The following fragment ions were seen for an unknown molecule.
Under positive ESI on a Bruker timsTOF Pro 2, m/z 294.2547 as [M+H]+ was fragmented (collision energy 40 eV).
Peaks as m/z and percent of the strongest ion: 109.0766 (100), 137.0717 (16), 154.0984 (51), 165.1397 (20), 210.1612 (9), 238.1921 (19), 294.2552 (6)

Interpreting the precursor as [M+H]+ gives M = 294.2547 - 1.0073, i.e. 293.2474 Da.
Accurate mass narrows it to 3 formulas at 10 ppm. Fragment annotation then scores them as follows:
C14H32FN3O2 -1.5 ppm, 0%
C17H31N3O +2.4 ppm, 91%
C10H28FN9 +7.7 ppm, 0%
No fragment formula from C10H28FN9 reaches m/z 154.0984, yet C17H31N3O explains it as C7H12N3O+.
Preferred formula C17H31N3O -- +2.4 ppm, RDBE 4, strongest fragment support.
Fragment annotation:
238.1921 C13H24N3O+, loss of butene (C4H8)
210.1612 C11H20N3O+, loss of C6H12
165.1397 C10H17N2+, loss of C7H15NO
154.0984 C7H12N3O+, loss of C10H20
137.0717 C7H9N2O+, loss of C10H23N
109.0766 C6H9N2+, loss of C11H23NO
Structure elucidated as CCC(C)(CC)NC(=O)Cc1c(C)nn(CC(C)C)c1C; its formula is C17H31N3O.
